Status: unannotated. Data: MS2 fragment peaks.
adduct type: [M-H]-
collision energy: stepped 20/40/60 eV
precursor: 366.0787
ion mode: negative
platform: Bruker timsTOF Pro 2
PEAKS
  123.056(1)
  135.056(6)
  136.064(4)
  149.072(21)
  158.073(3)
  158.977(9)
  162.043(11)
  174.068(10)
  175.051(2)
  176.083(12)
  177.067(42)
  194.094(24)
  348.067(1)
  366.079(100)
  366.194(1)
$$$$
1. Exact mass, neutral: 367.0854
2. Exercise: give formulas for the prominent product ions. 194.094 C9H12N3O2-; 177.067 C9H9N2O2-; 149.072 C8H9N2O-
3. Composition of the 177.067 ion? C9H9N2O2-
4. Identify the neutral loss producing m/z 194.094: C8H6Cl2
5. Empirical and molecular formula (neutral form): C17H19Cl2N3O2
6. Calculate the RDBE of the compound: 9
7. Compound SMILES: Cc1nc(C)c(CCC(=O)NCCc2ccc(Cl)cc2Cl)c(=O)[nH]1
8. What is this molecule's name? N-[2-(2,4-dichlorophenyl)ethyl]-3-(2,4-dimethyl-6-oxo-1,6-dihydropyrimidin-5-yl)propanamide
